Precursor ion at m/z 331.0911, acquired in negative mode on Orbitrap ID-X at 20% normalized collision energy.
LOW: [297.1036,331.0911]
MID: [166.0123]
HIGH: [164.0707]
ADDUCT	[M-H]-
NEUTRAL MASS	332.0995
PRECURSOR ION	C17H16FN2O2S-
FRAGMENTS	166.0123 C8H5FNS-; 164.0707 C9H10NO2-
FORMULA	C17H17FN2O2S
RDBE	10
GROUPS	ester; aniline nitrogen; benzene ring; aryl fluoride
SMILES	CCOC(=O)c1ccc(NC(=S)NCc2ccc(F)cc2)cc1
